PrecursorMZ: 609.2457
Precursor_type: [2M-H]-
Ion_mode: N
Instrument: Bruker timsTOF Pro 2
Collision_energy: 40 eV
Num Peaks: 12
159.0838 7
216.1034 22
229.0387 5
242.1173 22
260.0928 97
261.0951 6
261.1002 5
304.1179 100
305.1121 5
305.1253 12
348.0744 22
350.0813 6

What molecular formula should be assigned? C16H19NO5
Note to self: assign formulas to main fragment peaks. 304.1179 C16H18NO5-, 260.0928 C14H14NO4-, 242.1173 C15H16NO2-, 216.1034 C13H14NO2-
Proposed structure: Cc1ccc(C)c2c(C)c(C(=O)NC(C(=O)O)C(C)O)oc12
